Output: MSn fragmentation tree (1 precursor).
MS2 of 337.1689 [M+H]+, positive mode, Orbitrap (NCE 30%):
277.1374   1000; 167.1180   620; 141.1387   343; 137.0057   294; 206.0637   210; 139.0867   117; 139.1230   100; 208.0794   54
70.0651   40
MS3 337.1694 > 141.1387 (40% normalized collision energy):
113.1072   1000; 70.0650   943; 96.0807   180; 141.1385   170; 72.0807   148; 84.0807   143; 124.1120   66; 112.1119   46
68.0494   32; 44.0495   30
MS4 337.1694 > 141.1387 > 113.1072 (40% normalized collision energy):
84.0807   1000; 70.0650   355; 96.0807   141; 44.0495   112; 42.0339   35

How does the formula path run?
C16H25N4O2S+ -(C8H8N2O2S)-> C8H17N2+ -(C2H4)-> C6H13N2+
formula	C16H24N4O2S
smiles	NC(=O)NC(CC(=O)N1CCC(N2CCCC2)C1)c1cccs1
name	(3-{[1,3'-bipyrrolidin]-1'-yl}-3-oxo-1-(thiophen-2-yl)propyl)urea
